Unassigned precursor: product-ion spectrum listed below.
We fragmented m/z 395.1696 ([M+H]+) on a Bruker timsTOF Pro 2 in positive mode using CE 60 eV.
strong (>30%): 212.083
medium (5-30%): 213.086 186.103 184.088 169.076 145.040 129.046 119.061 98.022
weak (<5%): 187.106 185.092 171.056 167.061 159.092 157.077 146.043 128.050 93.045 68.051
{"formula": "C19H21F3N4O2", "groups": "urea; benzene ring; pyrimidine; trifluoromethyl", "smiles": "c1(-c2ccc(NC(=O)NC(CC3CCCO3)C(F)(F)F)cc2)nccc(C)n1", "name": "1-[4-(4-methylpyrimidin-2-yl)phenyl]-3-[1,1,1-trifluoro-3-(oxolan-2-yl)propan-2-yl]urea"}
